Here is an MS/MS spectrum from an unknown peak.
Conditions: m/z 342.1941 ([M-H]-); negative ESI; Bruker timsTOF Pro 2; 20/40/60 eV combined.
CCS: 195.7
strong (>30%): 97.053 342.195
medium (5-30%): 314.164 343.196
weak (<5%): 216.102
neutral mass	343.2008
precursor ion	C18H24N5O2-
fragments	314.164 C16H20N5O2-, 216.102 C13H14NO2-, 97.053 C3H5N4-
neutral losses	C2H4 (ethylene) to 314.164
formula	C18H25N5O2
rdbe	9
groups	urea; benzene ring
smiles	n1(CC)cnnc1CNC(=O)NCc1ccc(OC2CCCC2)cc1
